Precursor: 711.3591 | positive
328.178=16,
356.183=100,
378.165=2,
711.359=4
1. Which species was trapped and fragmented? [2M+H]+
2. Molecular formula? C17H21N7O2
3. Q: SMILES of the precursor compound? O=C(Cn1nnc(-c2ccccc2)n1)N1CCC(N2CCNC2=O)CC1
4. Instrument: Bruker timsTOF Pro 2
5. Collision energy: 20 eV
6. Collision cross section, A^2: 247.0
